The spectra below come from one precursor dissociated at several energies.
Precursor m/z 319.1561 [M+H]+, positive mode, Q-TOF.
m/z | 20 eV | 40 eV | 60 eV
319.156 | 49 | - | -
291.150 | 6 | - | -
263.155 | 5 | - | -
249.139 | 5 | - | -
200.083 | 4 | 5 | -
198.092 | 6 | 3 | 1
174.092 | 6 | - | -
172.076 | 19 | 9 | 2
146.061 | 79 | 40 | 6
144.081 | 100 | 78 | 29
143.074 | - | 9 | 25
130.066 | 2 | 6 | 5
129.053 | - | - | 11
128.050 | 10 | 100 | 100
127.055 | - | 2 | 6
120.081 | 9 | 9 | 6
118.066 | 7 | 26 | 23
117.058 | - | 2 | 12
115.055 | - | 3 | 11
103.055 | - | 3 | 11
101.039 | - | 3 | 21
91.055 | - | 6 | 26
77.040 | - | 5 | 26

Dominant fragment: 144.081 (C10H10N+) at low energy, 128.050 (C9H6N+) at high energy.
Peak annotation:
146.061 C9H8NO+, 144.081 C10H10N+, 143.074 C10H9N+, 128.050 C9H6N+, 118.066 C8H8N+, 117.058 C8H7N+, 103.055 C8H7+, 101.039 C8H5+
So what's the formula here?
C19H18N4O
Please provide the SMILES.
N1(C(=O)Cc2nnn(-c3ccccc3)c2C)CCc2ccccc21
